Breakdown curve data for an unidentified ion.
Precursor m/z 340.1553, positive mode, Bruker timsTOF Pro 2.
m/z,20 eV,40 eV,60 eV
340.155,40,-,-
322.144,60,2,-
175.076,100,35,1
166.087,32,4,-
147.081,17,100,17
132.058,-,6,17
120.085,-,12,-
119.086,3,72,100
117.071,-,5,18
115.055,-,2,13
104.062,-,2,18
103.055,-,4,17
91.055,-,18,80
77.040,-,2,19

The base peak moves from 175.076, C11H11O2+, at the lowest energy to 119.086, C9H11+, at the highest.
Selected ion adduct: [M+H]+
Fragmentation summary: 322.144 C20H20NO3+; 175.076 C11H11O2+; 166.087 C9H12NO2+; 147.081 C10H11O+; 132.058 C9H8O+; 119.086 C9H11+; 117.071 C9H9+; 115.055 C9H7+
Determine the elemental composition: C20H21NO4
Give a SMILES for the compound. Cc1cc2c(cc1C)C(C(=O)Nc1cc(C(=O)O)c(C)cc1C)CO2
